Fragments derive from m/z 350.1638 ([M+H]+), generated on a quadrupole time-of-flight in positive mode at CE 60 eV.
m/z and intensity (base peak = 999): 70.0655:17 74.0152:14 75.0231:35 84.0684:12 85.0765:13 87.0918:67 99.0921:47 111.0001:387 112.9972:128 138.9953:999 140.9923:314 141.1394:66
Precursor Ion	C18H25ClN3O2+
Fragments	141.1394 C8H17N2+; 138.9953 C7H4ClO+; 111.0001 C6H4Cl+; 99.0921 C5H11N2+; 87.0918 C4H11N2+; 75.0231 C6H3+
Formula	C18H24ClN3O2
Smiles	CC(NC(=O)c1ccc(Cl)cc1)C(=O)N1CCN(C2CCC2)CC1
Name	4-chloro-N-[1-(4-cyclobutylpiperazin-1-yl)-1-oxopropan-2-yl]benzamide
